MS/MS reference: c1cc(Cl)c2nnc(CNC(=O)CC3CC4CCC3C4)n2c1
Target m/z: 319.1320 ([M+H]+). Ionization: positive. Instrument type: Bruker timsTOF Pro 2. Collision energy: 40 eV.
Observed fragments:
peak            m/z             Relative [%]    assignment
1               95.086          12              C7H11+
2               109.102         27              C8H13+
3               111.996         3
4               127.007         6
5               128.014         5
6               129.022         24
7               137.097         3               C9H13O+
8               139.007         2
9               154.018         100             C6H5ClN3+
10              166.018         25              C7H5ClN3+
11              183.044         33              C7H8ClN4+
12              319.133         61              C16H20ClN4O+
Ion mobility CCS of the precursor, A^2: 177.7
